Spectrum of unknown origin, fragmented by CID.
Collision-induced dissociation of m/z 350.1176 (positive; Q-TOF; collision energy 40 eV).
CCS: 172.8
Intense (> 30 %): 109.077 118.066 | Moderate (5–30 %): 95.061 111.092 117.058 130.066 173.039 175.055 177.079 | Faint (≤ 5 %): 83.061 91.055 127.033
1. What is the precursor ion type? [M+H]+
2. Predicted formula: C16H19N3O4S
3. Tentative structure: CCc1nn(C)cc1S(=O)(=O)N1CC(CC(=O)O)c2ccccc21
